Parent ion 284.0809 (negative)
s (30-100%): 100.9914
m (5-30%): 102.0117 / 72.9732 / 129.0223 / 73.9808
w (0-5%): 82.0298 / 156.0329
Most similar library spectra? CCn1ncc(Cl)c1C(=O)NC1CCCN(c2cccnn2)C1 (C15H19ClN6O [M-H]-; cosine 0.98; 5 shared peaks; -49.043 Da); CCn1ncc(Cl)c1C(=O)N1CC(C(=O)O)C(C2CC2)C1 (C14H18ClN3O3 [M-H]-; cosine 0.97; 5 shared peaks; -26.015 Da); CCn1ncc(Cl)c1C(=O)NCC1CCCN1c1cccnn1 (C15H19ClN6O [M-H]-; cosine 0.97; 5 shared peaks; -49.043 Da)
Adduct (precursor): [M-H]-
What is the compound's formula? C12H16ClN3O3
Structure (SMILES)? c1(C(=O)N(CC(=O)O)C2CCC2)c(Cl)cnn1CC
MS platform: Bruker timsTOF Pro 2
CE: 40 eV
CCS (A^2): 162.6
